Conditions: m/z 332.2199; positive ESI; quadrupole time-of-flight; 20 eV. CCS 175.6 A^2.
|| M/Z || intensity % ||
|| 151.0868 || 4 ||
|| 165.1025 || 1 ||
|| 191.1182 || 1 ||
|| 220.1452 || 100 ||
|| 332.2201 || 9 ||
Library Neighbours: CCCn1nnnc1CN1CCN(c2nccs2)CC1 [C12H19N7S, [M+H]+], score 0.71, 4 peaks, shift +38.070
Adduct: [M+H]+
Neutral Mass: 331.2121
Formula: C16H25N7O
Fragments: 220.1452 C12H18N3O+, 151.0868 C8H11N2O+
Smiles: CCCn1nnnc1CN1CCCC(c2ccnc(COC)n2)C1
